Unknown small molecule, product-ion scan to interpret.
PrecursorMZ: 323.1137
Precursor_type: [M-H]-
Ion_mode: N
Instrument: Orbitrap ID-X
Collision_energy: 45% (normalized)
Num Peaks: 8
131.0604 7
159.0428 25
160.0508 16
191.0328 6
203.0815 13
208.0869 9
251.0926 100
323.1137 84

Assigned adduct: [M-H]-. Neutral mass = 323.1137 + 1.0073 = 324.1210 Da.
My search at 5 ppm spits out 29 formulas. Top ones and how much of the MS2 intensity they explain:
C11H17N8O2P -0.7 ppm, 97%
C10H13FN10O2 +0.9 ppm, 97%
C17H16N4O3 -3.9 ppm, 100%
Formula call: C17H16N4O3 | -3.9 ppm | RDBE 12
Top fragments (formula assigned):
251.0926 C14H11N4O-, loss of C3H4O2
208.0869 C13H10N3-, loss of C4H5NO3
160.0508 C8H6N3O-, loss of C9H9NO2
159.0428 C8H5N3O-, loss of C9H10NO2
Product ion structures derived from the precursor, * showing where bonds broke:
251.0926 *Nc1ccc(-n2c(C)nc3ncccc3c2=O)cc1
160.0508 *n1c(C)nc2ncccc2c1=O
159.0428 *n1c(C)nc2ncccc2c1=O
So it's COCC(=O)Nc1ccc(-n2c(C)nc3ncccc3c2=O)cc1, which fits C17H16N4O3.
